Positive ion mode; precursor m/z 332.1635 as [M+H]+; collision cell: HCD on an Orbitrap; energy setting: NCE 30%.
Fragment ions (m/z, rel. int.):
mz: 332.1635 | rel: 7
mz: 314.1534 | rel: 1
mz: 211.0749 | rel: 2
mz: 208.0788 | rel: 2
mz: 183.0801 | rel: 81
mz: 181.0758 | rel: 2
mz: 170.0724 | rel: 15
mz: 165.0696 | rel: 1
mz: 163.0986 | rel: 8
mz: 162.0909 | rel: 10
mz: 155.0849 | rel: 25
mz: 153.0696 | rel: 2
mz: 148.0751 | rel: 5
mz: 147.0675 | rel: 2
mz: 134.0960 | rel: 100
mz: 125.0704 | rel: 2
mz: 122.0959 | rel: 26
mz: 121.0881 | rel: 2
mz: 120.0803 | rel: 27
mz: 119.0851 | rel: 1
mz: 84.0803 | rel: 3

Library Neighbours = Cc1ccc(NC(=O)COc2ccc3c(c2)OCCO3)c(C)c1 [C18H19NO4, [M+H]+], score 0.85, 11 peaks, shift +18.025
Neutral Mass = 331.1572
Candidate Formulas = C17H21F4NO (+0.9 ppm), C22H21NO2 (-3.0 ppm), C15H26NO5P (+4.1 ppm), C13H28F2NO2PS (+4.8 ppm); 21 CHNOPSFCl formulas within 5 ppm
Formula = C22H21NO2
Fragments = 183.0801 C13H11O+; 155.0849 C12H11+; 134.0960 C9H12N+; 122.0959 C8H12N+; 120.0803 C8H10N+
Smiles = Cc1cccc(NC(=O)COc2ccc(-c3ccccc3)cc2)c1C
